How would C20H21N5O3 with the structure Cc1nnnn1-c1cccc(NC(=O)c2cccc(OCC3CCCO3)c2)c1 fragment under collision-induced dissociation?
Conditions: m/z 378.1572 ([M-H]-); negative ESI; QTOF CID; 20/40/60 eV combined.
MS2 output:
{92.027, 7} | {104.038, 4} | {145.064, 10} (C10H9O-) | {158.036, 18} | {172.052, 34} | {221.066, 3} | {222.080, 2} | {236.083, 3} | {249.058, 4} | {250.066, 4} | {264.079, 47} | {309.125, 2} | {335.138, 6} | {350.152, 37} | {378.158, 100} (C20H20N5O3-)
CCS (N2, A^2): 202.5
